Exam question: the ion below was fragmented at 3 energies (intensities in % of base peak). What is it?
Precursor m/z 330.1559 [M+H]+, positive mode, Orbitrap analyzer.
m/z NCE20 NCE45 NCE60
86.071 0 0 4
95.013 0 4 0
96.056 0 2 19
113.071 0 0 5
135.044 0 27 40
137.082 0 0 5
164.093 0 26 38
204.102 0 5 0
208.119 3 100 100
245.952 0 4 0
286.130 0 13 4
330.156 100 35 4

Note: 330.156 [C16H20N5O3+] is the top peak at low CE, replaced by 208.119 [C9H14N5O+] once the energy is high.
{"fragments": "286.130 C14H16N5O2+; 208.119 C9H14N5O+; 164.093 C7H10N5+; 135.044 C8H7O2+", "formula": "C16H19N5O3", "smiles": "Nc1nc(N2CCOCC2)nc(N)c1Cc1ccc2c(c1)OCO2"}
